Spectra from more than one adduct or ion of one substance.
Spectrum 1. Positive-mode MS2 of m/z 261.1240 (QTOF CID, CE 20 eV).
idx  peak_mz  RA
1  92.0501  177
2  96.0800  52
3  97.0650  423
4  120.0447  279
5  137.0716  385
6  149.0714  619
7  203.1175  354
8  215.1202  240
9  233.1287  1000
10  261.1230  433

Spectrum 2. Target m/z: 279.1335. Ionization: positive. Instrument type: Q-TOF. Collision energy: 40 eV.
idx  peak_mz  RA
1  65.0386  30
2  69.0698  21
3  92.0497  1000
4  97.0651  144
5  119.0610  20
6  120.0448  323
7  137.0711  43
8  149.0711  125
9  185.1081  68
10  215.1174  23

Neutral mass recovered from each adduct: 278.1273 from 261.1240 as [M+H-H2O]+, 278.1262 from 279.1335 as [M+H]+.
Formula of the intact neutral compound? C14H18N2O4
Major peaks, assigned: from the [M+H]+ precursor, 185.1081 C12H13N2+, 149.0711 C8H9N2O+, 120.0448 C7H6NO+, 97.0651 C6H9O+, 92.0497 C6H6N+
Structure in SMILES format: c1ccc(C(=O)NCC2(C(=O)O)CCOCC2)nc1C
